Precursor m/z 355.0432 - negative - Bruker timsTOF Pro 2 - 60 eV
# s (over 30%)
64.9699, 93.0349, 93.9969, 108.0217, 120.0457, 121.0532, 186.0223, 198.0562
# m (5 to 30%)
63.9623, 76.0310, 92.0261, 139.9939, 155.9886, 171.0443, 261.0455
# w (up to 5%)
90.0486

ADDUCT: [M-H]-
FORMULA: C14H16N2O5S2
GROUPS: sulfonamide; benzene ring
SMILES: CNS(=O)(=O)c1ccc(Oc2ccc(S(=O)(=O)NC)cc2)cc1
